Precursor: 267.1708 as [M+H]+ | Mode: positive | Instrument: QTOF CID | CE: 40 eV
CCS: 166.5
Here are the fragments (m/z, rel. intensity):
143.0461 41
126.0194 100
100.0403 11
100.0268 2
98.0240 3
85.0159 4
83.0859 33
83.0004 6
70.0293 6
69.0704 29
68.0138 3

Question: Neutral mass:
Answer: 266.1630
Question: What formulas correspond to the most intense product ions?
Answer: 143.0461 C5H7N2O3+; 126.0194 C5H4NO3+; 100.0403 C4H6NO2+; 85.0159 C3H3NO2+; 83.0859 C6H11+; 83.0004 C3HNO2+; 70.0293 C3H4NO+; 69.0704 C5H9+
Question: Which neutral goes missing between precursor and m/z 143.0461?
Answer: C9H16
Question: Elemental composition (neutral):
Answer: C14H22N2O3
Question: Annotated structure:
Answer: COc1cc(C(=O)NCC2(C)CCCCCC2)on1
